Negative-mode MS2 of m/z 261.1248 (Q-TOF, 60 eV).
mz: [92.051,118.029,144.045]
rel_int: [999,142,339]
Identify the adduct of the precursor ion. [M-H]-
Empirical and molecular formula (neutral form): C14H18N2O3
Connectivity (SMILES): COCCN1CC(C(=O)Nc2ccccc2)CC1=O
